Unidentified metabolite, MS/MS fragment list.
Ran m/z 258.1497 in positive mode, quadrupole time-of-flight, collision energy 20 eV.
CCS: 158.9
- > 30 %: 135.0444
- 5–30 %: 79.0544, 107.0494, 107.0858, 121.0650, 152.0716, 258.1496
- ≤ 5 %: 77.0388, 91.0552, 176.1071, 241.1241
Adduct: [M+H-H2O]+
Neutral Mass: 275.1521
Precursor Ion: C16H20NO2+
Fragments: 152.0716 C8H10NO2+, 135.0444 C8H7O2+, 121.0650 C8H9O+, 107.0858 C8H11+, 107.0494 C7H7O+, 79.0544 C6H7+
Diagnostic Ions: 135.0444 = methylenedioxybenzyl or methoxybenzoyl
Formula: C16H21NO3
Rdbe: 7
Groups: amide, methoxy, benzene ring
Smiles: COc1cccc(C(=O)NCC2CC23CCOCC3)c1
